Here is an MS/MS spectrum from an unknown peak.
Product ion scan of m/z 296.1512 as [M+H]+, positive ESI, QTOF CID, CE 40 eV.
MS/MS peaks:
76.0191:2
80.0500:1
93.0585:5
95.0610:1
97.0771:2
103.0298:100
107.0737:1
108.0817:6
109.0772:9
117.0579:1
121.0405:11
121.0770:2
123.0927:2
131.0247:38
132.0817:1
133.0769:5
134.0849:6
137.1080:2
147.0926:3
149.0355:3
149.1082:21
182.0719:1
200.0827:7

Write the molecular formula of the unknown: C16H17N5O. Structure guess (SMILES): Cc1n[nH]c(C)c1C1CCCN1C(=O)c1ccc(C#N)cn1.
